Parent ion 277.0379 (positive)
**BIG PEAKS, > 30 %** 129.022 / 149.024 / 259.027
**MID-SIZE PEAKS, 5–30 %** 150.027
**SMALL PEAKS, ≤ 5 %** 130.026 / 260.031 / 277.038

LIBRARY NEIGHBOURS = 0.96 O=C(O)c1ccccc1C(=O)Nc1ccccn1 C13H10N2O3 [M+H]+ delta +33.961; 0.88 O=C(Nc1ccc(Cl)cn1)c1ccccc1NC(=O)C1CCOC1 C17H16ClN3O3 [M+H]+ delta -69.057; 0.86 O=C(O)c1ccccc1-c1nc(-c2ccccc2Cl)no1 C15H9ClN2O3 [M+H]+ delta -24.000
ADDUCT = [M+H]+
FORMULA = C13H9ClN2O3
PRECURSOR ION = C13H10ClN2O3+
FRAGMENTS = 259.027 C13H8ClN2O2+, 149.024 C8H5O3+, 129.022 C5H6ClN2+
GROUPS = carboxylic acid; amide; benzene ring; pyridine; aryl chloride
SMILES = c1(NC(=O)c2ccccc2C(=O)O)ccc(Cl)cn1
INSTRUMENT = Bruker timsTOF Pro 2
COLLISION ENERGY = 20 eV
CCS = 154.7
